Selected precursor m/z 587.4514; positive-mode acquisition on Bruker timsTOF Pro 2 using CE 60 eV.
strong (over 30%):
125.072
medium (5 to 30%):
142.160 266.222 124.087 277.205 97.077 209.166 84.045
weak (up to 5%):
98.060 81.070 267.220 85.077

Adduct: [2M+H]+
Formula: C15H27N5O
Smiles: NCCCn1cc(C(=O)NCCCC2CCCCC2)nn1
